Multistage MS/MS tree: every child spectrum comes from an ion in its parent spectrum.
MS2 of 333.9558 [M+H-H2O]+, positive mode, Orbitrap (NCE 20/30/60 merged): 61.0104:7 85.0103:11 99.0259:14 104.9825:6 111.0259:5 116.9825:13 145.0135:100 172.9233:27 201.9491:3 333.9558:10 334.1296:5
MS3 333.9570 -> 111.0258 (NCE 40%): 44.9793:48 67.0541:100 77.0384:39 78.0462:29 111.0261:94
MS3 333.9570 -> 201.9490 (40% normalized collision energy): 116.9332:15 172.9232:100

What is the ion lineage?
C11H13BrNO2S2+ -(C5H6BrNO2S)-> C6H7S+
C11H13BrNO2S2+ -(C5H8S2)-> C6H5BrNO2+
{"formula": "C11H14BrNO3S2", "smiles": "O=C(NCC1(O)CSCCSC1)c1ccc(Br)o1"}
